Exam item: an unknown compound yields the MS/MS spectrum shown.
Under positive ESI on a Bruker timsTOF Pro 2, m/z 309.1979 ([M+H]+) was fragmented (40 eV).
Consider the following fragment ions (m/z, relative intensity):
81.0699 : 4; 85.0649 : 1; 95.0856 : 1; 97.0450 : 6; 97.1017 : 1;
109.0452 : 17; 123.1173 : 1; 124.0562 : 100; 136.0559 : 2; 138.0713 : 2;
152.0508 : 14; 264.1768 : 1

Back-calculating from [M+H]+, 309.1979 - 1.0073 yields a neutral mass of 308.1906 Da.
Formula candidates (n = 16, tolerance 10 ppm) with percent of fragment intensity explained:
C17H25FN2O2 +2.0 ppm, 100%
C17H28N2OS -5.2 ppm, 22%
C20H24N2O +5.7 ppm, 15%
C10H22F2N8O +7.0 ppm, 11%
C12H28N4O3S +7.8 ppm, 91%
Scoring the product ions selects C17H25FN2O2 (mass error +2.0 ppm, RDBE 6).
Fragment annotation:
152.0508 C8H7FNO+, loss of C9H19NO
124.0562 C7H7FN+, loss of C10H19NO2
109.0452 C7H6F+, loss of C10H20N2O2; fluorobenzyl
97.0450 C6H6F+, loss of C11H20N2O2
81.0699 C6H9+, loss of C11H17FN2O2
The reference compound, CC(C)(C)C1OCCC1CNC(C(N)=O)c1ccc(F)cc1, has the formula C17H25FN2O2.
